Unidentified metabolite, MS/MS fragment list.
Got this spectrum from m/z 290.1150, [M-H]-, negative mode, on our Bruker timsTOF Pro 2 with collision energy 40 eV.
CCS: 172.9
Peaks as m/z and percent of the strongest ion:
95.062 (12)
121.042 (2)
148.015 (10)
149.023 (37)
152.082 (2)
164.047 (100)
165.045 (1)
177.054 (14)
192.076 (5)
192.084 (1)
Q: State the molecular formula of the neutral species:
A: C14H17N3O4
Q: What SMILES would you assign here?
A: CCn1cc(C(=O)N(C)Cc2cc(C(=O)O)c(C)o2)cn1
